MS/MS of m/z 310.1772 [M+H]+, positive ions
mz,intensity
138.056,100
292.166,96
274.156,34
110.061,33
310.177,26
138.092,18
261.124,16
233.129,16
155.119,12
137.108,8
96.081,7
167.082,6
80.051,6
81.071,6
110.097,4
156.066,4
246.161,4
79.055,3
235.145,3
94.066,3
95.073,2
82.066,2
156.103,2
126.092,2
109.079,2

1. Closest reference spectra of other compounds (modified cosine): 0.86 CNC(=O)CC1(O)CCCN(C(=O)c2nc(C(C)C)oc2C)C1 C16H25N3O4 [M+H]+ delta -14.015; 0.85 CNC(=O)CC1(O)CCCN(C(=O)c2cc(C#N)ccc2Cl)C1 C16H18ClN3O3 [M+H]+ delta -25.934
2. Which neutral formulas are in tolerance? C16H19N7 (-0.9 ppm), C15H23N3O4 (+3.5 ppm), C13H20FN7O (-4.6 ppm), C9H24N7O3P (+6.8 ppm), C15H24ClN5 (-6.8 ppm); 22 CHNOPSFCl formulas within 10 ppm
3. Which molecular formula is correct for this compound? C15H23N3O4
4. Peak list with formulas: 292.166 C15H22N3O3+; 274.156 C15H20N3O2+; 261.124 C14H17N2O3+; 233.129 C13H17N2O2+; 155.119 C8H15N2O+; 138.092 C8H12NO+; 138.056 C7H8NO2+; 110.061 C6H8NO+
5. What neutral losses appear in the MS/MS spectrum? H2O (water) to 292.166; H4O2 (two waters) to 274.156
6. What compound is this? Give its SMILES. C(CC)c1nc(C(=O)N2CCCC(O)(CC(=O)NC)C2)co1
7. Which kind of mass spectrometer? Bruker timsTOF Pro 2
8. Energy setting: 20/40/60 eV combined
